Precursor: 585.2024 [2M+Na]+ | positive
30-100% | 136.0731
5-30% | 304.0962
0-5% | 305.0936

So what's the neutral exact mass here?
281.1063
Formula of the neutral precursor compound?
C14H16FNO4
Give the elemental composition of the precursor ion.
C28H32F2N2NaO8+
Fragment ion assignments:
136.0731 C6H11NNaO+
Structural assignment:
COCC1(C(=O)O)CCCN1C(=O)c1ccccc1F
Instrument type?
Bruker timsTOF Pro 2
Energy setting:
60 eV
CCS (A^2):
226.2
